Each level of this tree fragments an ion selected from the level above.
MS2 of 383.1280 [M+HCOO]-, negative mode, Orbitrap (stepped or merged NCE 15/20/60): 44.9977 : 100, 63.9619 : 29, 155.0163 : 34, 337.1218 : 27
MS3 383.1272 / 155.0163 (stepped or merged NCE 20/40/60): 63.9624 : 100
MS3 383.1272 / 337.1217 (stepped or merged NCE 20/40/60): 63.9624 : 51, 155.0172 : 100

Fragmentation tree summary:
C17H23N2O6S-, minus C10H16N2O4 gives C7H7O2S-
C17H23N2O6S-, minus CH2O2 gives C16H21N2O4S-
Determine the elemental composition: C16H22N2O4S
What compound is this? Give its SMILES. C(NC(C)=O)C(=O)N1CCC(S(=O)(=O)Cc2ccccc2)CC1
